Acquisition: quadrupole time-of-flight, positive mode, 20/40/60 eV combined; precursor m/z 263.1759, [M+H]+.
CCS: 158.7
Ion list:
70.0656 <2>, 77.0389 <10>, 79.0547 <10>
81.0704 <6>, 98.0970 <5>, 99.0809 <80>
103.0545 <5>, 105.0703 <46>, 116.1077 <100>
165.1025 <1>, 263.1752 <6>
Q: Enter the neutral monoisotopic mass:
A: 262.1681
Q: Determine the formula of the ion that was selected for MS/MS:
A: C15H23N2O2+
Q: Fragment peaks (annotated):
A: 116.1077 C6H14NO+, 105.0703 C8H9+, 103.0545 C8H7+, 99.0809 C6H11O+, 98.0970 C6H12N+, 81.0704 C6H9+, 79.0547 C6H7+, 77.0389 C6H5+
Q: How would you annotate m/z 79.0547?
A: C6H7+
Q: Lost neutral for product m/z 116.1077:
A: C9H9NO
Q: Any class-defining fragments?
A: 77.0389 = phenyl
Q: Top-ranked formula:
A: C15H22N2O2
Q: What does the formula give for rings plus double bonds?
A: 6
Q: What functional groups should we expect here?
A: urea, benzene ring
Q: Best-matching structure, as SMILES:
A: Cc1ccc(CNC(=O)NC(C)C2CCCO2)cc1
